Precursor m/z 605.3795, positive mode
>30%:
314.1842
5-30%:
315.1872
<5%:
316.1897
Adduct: [2M+Na]+
Formula: C16H25N3O2
Fragments: 314.1842 C16H25N3NaO2+
Instrument: Bruker timsTOF Pro 2
Collision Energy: stepped 20/40/60 eV
Ccs: 250.8
